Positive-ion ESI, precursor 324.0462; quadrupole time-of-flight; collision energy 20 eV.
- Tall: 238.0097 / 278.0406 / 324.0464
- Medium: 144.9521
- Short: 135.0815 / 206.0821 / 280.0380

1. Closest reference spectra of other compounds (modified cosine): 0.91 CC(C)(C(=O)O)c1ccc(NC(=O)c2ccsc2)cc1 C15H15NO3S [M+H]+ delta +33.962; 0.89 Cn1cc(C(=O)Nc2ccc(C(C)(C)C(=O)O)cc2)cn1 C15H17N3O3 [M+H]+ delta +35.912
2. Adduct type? [M+H]+
3. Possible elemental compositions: C10H11F2N3O5S (+0.5 ppm), C15H14ClNO3S (+2.0 ppm), C16H9N3O3S (+7.6 ppm), C9H19Cl2NO5S (+8.7 ppm), C15H11ClFNO4 (+8.9 ppm); 90 CHNOPSFCl formulas within 10 ppm
4. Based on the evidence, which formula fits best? C15H14ClNO3S
5. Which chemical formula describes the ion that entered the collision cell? C15H15ClNO3S+
6. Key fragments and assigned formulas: 278.0406 C14H13ClNOS+; 238.0097 C11H9ClNOS+; 144.9521 C5H2ClOS+; 135.0815 C9H11O+
7. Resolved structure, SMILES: CC(C)(C(=O)O)c1ccc(NC(=O)c2ccc(Cl)s2)cc1
